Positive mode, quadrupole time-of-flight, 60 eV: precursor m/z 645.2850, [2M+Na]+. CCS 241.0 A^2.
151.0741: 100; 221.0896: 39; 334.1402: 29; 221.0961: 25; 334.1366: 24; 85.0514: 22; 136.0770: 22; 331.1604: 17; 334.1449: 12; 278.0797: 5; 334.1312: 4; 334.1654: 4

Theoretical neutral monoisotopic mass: 311.1481. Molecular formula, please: C14H21N3O5. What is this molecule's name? 4-[3-(3-tert-butyl-1,2,4-oxadiazol-5-yl)propanoyl]morpholine-3-carboxylic acid. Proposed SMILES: CC(C)(C)c1noc(CCC(=O)N2CCOCC2C(=O)O)n1.
